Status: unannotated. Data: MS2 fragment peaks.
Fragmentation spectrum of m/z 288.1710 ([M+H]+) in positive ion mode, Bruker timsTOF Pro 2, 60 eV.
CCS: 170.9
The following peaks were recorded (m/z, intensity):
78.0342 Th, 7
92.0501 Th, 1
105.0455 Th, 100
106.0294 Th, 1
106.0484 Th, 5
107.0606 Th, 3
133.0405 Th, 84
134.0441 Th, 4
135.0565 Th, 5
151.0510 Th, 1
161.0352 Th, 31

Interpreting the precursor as [M+H]+ gives M = 288.1710 - 1.0073, i.e. 287.1637 Da.
Against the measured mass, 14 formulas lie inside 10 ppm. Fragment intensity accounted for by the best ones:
C9H21N9S -1.2 ppm, 60%
C16H21N3O2 +1.2 ppm, 96%
C11H22ClN7 +4.2 ppm, 55%
C9H18FN9O +6.6 ppm, 62%
Top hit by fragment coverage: C16H21N3O2 [+1.2 ppm, RDBE 8]
Assign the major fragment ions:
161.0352 C8H5N2O2+, loss of C8H17N
135.0565 C7H7N2O+, loss of C9H15NO
133.0405 C7H5N2O+, loss of C9H17NO
105.0455 C6H5N2+, loss of C10H17NO2
78.0342 C5H4N+, loss of C11H18N2O2
Compound: CCC1CCC(C)N(C(=O)c2ccc3[nH]c(=O)[nH]c3c2)C1; Formula: C16H21N3O2
